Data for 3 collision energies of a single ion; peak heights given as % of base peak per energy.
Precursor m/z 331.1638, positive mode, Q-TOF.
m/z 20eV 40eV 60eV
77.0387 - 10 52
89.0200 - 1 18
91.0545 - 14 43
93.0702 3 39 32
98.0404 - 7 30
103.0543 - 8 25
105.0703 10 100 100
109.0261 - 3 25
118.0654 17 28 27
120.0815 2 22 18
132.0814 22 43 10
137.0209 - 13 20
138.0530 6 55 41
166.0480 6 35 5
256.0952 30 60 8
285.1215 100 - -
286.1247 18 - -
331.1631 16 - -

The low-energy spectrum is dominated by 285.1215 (C14H16F3N2O+), the high-energy spectrum by 105.0703 (C8H9+).
Note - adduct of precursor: [M+H]+
Q: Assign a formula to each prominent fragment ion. 285.1215 C14H16F3N2O+; 256.0952 C13H13F3NO+; 166.0480 C6H7F3NO+; 138.0530 C5H7F3N+; 137.0209 C5H4F3O+; 118.0654 C8H8N+; 109.0261 C4H4F3+; 105.0703 C8H9+
Empirical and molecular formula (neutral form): C16H21F3N2O2
Propose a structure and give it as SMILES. CCOCc1ccccc1CNC(=O)C1CNCC1C(F)(F)F
